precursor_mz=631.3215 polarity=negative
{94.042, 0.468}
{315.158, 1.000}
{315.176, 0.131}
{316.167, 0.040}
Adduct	[2M-H]-
Neutral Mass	316.1648
Formula	C15H20N6O2
Smiles	CC(C)n1cc(C2OCCC2NC(=O)Nc2ccnnc2)cn1
Name	rac-3-[(2R,3S)-2-[1-(propan-2-yl)-1H-pyrazol-4-yl]oxolan-3-yl]-1-(pyridazin-4-yl)urea
Instrument	Bruker timsTOF Pro 2
Collision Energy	stepped 20/40/60 eV
Ccs	247.5
